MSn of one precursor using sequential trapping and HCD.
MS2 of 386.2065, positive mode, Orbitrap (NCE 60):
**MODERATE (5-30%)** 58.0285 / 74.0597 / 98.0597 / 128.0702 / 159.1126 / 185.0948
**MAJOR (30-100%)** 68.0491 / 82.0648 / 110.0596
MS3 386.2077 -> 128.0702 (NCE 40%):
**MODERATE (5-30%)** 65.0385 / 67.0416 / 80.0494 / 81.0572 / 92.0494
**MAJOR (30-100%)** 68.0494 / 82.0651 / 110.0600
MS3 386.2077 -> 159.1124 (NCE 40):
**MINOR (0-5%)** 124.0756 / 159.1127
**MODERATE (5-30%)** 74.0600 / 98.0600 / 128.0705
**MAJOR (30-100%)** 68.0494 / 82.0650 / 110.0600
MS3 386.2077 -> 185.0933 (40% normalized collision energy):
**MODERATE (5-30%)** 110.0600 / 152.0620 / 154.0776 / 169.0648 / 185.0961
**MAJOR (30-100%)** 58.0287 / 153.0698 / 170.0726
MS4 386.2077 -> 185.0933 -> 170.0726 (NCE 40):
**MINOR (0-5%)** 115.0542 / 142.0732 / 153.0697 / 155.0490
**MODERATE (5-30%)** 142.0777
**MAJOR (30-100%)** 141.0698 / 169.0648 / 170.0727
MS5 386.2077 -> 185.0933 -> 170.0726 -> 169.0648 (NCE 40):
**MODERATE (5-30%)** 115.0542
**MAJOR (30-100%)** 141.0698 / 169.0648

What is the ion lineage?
C21H28N3O4+ -(C15H18N2O2)-> C6H10NO2+
C21H28N3O4+ -(C14H13NO2)-> C7H15N2O2+
C21H28N3O4+ -(C13H15NO)-> C8H13N2O3+
Adduct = [M+H]+
Formula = C21H27N3O4
Smiles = CNC(=O)CC1CN(C(=O)NCCc2ccc(OC)c3ccccc23)CC1O
